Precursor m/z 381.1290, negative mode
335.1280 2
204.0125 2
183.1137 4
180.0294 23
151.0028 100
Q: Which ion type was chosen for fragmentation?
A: [M+HCOO]-
Q: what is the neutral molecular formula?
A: C17H21FN2O2S
Q: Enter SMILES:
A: CC(NC(=O)NCc1cc2cc(F)ccc2s1)C1CCOCC1
Q: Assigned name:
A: 3-[(5-fluoro-1-benzothiophen-2-yl)methyl]-1-[1-(oxan-4-yl)ethyl]urea
Q: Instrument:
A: Bruker timsTOF Pro 2
Q: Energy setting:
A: 40 eV
Q: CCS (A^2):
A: 194.4
